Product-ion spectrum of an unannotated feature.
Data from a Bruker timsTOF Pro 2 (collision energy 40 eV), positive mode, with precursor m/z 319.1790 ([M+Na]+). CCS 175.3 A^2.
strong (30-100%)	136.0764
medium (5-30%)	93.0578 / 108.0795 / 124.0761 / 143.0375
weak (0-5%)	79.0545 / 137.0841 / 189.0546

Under [M+Na]+, neutral M equals 319.1790 - 22.9892 = 296.1898 Da.
Against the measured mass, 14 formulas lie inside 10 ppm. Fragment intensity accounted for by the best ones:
C16H25FN2O2 -0.8 ppm, 85%
C9H25FN8S -3.1 ppm, 95%
C19H24N2O +3.1 ppm, 100%
C12H21FN8 +8.3 ppm, 86%
Top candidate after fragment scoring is C19H24N2O at +3.1 ppm with RDBE 9.
Fragment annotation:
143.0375 C9H5NO+, loss of C10H19NNa
136.0764 C8H10NO+, loss of C11H14NNa
93.0578 C6H7N+, loss of C13H17NNaO
79.0545 C6H7+, loss of C13H17N2NaO
Substructures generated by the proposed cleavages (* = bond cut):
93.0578 *Nc1cccc(*)c1
Spectrum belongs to N-[3-({[(4-methylphenyl)methyl]amino}methyl)phenyl]butanamide (C19H24N2O); structure given as CCCC(=O)Nc1cccc(CNCc2ccc(C)cc2)c1.
